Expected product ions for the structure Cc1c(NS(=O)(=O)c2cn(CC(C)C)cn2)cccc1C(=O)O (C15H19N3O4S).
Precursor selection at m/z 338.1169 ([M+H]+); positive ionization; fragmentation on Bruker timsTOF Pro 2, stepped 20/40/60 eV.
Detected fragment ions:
77.040 ... 74
79.055 ... 61
104.050 ... 212
105.058 ... 435
106.066 ... 724
125.108 ... 107
133.053 ... 228
134.061 ... 735
151.063 ... 999
187.055 ... 328
264.044 ... 62
320.108 ... 444
338.118 ... 772
CCS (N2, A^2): 176.6
